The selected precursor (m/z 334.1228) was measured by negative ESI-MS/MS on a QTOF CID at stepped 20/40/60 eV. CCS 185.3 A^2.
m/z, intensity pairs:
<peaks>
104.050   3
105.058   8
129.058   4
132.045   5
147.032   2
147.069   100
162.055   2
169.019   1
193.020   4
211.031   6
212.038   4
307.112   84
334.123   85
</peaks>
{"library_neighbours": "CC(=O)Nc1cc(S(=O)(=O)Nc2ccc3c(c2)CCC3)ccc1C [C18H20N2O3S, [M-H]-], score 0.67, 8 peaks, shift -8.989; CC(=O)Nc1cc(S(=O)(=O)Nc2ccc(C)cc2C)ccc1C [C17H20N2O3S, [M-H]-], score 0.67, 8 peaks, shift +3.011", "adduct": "[M-H]-", "candidate_formulas": "C16H21N3O3S (-0.9 ppm), C8H23ClFN7O2S (-1.7 ppm), C8H17F4N7O3 (-8.4 ppm); 58 CHNOPSFCl formulas within 10 ppm", "formula": "C16H21N3O3S", "precursor_ion": "C16H20N3O3S-", "fragments": "307.112 C15H19N2O3S-; 212.038 C9H10NO3S-; 193.020 C9H7NO2S-; 147.069 C9H9NO-; 132.045 C8H6NO-", "smiles": "CC(=O)Nc1cc(S(=O)(=O)N(C)C(C)(C#N)C2CC2)ccc1C", "name": "N-{5-[(1-cyano-1-cyclopropylethyl)(methyl)sulfamoyl]-2-methylphenyl}acetamide"}
